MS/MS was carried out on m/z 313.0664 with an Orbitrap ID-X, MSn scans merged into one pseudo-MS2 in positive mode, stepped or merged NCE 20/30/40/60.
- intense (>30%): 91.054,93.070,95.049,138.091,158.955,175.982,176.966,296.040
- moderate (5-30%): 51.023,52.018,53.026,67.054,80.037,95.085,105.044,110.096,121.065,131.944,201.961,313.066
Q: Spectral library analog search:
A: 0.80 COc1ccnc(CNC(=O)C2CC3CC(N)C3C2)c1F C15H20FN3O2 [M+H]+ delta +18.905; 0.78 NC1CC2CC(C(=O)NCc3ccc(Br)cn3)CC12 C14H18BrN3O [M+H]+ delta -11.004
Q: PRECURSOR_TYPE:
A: [M+H]+
Q: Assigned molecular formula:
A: C12H17BrN4O
Q: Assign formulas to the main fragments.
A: 296.040 C12H15BrN3O+; 175.982 C4H7BrN3+; 158.955 C4H4BrN2+; 93.070 C7H9+; 91.054 C7H7+
Q: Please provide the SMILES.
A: NC1CC2CC(C(=O)NCc3[nH]ncc3Br)CC12
